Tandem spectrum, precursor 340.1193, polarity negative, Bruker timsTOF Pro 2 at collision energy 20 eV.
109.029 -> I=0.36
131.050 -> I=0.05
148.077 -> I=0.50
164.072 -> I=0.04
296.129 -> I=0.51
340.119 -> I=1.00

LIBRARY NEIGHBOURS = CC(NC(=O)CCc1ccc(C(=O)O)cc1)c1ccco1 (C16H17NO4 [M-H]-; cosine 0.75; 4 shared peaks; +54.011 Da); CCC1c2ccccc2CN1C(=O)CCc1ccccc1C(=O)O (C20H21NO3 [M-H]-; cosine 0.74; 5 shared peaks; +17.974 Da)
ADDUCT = [M-H]-
CANDIDATE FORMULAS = C19H19NO5 (+0.7 ppm), C14H19F4NO4 (+4.6 ppm), C11H20FN3O8 (+9.2 ppm); 62 CHNOPSFCl formulas within 10 ppm
FORMULA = C19H19NO5
FRAGMENTS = 296.129 C18H18NO3-; 164.072 C9H10NO2-; 148.077 C9H10NO-; 131.050 C9H7O-; 109.029 C6H5O2-
NEUTRAL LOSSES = CO2 (carbon dioxide) to 296.129
NAME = 2-(2-{[(2,3-dihydro-1,4-benzodioxin-2-yl)methyl]carbamoyl}ethyl)benzoic acid
SMILES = O=C(CCc1ccccc1C(=O)O)NCC1COc2ccccc2O1
